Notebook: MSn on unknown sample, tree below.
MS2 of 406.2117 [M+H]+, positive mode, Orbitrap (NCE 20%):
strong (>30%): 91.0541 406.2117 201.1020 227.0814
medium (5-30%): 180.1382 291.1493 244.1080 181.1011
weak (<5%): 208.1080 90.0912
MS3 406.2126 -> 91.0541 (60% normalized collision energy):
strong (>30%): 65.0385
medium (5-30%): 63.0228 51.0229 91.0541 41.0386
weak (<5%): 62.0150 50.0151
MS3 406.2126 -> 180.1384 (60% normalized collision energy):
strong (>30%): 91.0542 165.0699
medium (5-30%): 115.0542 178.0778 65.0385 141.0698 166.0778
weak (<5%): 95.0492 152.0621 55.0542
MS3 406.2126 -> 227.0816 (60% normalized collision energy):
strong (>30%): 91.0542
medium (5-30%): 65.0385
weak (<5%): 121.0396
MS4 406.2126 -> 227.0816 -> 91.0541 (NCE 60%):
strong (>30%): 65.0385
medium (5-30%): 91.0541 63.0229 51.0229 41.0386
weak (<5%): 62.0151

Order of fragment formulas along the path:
C24H28N3O3+ -(C17H21N3O3)-> C7H7+
C24H28N3O3+ -(C13H10N2O2)-> C11H18NO+
C24H28N3O3+ -(C11H17NO)-> C13H11N2O2+ -(C6H4N2O2)-> C7H7+
1. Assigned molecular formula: C24H27N3O3
2. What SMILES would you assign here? O=c1ccc(NC(=O)NC(C)(C)COCc2ccccc2)cn1Cc1ccccc1
